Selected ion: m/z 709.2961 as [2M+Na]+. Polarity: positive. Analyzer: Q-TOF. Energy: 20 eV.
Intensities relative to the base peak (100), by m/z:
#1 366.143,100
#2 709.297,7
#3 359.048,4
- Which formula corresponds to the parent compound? C18H21N3O4
- Which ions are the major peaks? 366.143 C18H21N3NaO4+
- Unsaturation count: 10
